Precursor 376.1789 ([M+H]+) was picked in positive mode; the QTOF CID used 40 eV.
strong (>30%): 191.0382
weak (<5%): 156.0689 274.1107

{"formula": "C20H26ClN3O2", "fragments": "274.1107 C15H17ClN3+, 191.0382 C10H8ClN2+", "smiles": "Clc1ccc(-n2ccc(CN3CCC(OCC4CCCO4)CC3)n2)cc1"}
